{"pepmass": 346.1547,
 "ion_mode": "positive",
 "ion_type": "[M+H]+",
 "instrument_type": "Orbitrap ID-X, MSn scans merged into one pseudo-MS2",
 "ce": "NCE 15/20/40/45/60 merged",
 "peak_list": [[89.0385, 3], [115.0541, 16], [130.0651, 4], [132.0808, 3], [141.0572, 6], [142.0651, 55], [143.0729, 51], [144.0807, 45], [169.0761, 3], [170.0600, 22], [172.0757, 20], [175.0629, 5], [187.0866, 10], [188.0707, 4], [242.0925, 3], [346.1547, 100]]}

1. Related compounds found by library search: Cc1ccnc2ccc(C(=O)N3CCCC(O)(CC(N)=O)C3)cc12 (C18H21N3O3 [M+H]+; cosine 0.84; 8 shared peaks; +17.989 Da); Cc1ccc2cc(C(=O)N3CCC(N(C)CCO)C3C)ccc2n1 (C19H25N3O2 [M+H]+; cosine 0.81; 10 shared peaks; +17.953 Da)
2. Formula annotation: C21H19N3O2
3. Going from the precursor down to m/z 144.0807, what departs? C11H10N2O2
4. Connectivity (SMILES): Cc1ccnc2ccc(C(=O)N3Cc4ccccc4CC3C(N)=O)cc12
